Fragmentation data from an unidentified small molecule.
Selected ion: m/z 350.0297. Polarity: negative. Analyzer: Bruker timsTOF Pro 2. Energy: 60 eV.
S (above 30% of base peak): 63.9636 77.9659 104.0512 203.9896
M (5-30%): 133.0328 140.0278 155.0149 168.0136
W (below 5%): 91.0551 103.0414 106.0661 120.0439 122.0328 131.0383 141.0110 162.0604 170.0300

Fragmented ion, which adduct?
[M-H]-
Neutral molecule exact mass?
351.0366
Any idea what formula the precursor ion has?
C13H17ClNO4S2-
Formula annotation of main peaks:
203.9896 C7H7ClNO2S-, 168.0136 C7H6NO2S-, 162.0604 C6H12NO2S-, 133.0328 C5H9O2S-, 77.9659 NO2S-, 63.9636 O2S-
Any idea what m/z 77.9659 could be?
NO2S-
Loss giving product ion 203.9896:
C6H10O2S
Formula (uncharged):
C13H18ClNO4S2
What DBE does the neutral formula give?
5
What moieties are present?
sulfonamide, benzene ring, aryl chloride
2D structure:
C1CCS(=O)(=O)CC1CNS(=O)(=O)c1ccc(C)cc1Cl
